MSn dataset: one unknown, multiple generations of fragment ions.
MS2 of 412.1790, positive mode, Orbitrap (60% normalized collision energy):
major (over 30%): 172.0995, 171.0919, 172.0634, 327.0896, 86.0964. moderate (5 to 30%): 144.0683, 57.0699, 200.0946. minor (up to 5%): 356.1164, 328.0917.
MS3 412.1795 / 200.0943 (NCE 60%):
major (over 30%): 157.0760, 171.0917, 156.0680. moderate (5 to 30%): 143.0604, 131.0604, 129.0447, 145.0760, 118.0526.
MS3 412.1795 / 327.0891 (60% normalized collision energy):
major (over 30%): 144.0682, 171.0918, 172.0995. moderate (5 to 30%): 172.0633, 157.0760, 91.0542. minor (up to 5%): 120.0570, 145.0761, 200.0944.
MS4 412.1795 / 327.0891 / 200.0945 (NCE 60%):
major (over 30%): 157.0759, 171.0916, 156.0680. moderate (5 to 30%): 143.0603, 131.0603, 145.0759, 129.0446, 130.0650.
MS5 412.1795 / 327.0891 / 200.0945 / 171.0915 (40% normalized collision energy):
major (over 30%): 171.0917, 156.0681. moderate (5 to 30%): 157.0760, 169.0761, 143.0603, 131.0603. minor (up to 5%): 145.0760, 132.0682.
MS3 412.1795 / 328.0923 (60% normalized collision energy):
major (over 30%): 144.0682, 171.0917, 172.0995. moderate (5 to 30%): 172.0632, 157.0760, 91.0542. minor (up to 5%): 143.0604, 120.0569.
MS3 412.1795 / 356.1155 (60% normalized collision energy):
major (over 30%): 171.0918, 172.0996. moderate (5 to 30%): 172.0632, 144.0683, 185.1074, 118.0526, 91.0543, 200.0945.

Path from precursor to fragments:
C23H27ClN3O2+, minus C5H11N gives C18H16ClN2O2+, minus C6H4ClO gives C12H12N2O+, minus CHO gives C11H11N2+
C23H27ClN3O2+, minus C4H8 gives C19H19ClN3O2+
Adduct: [M+H]+
Molecular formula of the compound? C23H26ClN3O2
Identify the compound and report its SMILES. CC(C)(C)N1CC(c2nc3ccccc3n2CCOc2ccccc2Cl)CC1=O
